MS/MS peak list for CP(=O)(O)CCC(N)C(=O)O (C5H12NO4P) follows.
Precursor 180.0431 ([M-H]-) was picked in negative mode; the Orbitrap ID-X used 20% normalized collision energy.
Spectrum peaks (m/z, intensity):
strong (>30%): 180.043
medium (5-30%): 94.990 136.053 119.026 134.037 85.029 135.021 163.017
weak (<5%): 76.979
